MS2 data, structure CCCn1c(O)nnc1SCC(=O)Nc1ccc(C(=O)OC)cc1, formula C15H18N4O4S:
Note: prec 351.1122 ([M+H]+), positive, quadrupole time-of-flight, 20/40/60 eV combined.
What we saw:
| m/z | rel_int |
| --- | --- |
| 71.024 | 100 |
| 84.985 | 32 |
| 86.035 | 35 |
| 92.049 | 31 |
| 100.981 | 33 |
| 102.037 | 35 |
| 111.997 | 128 |
| 120.045 | 261 |
| 130.007 | 572 |
| 158.003 | 506 |
| 164.071 | 28 |
| 172.055 | 47 |
| 200.050 | 999 |
| 202.046 | 59 |
| 319.086 | 232 |
| 351.112 | 173 |
